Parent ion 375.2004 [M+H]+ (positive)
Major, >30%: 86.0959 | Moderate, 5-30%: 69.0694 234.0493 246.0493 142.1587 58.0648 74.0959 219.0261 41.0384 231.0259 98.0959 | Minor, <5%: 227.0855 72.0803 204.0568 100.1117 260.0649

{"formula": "C20H27FN4S", "fragments": "246.0493 C12H9FN3S+; 234.0493 C11H9FN3S+; 142.1587 C9H20N+; 86.0959 C5H12N+; 69.0694 C5H9+", "smiles": "CCN(CC)CCCC(C)Nc1c(C#N)c(SC)nc2ccc(F)cc12", "instrument": "Orbitrap ID-X", "collision_energy": "60% (normalized)"}
